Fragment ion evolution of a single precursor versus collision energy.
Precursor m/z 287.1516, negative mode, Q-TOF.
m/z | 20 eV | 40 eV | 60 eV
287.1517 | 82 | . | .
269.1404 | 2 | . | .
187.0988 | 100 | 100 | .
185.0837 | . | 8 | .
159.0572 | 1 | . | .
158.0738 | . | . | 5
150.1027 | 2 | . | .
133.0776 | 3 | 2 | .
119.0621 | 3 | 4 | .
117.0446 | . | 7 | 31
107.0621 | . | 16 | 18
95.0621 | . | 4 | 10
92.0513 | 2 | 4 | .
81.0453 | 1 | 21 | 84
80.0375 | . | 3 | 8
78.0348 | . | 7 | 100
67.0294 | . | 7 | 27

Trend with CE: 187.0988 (C10H11N4-) dominant early, 78.0348 (C5H4N-) dominant late.
adduct	[M-H]-
fragments	187.0988 C10H11N4-, 117.0446 C7H5N2-, 107.0621 C6H7N2-, 81.0453 C4H5N2-, 78.0348 C5H4N-, 67.0294 C3H3N2-
formula	C15H20N4O2
smiles	CCn1ccnc1CN(CCC(=O)O)Cc1cccnc1
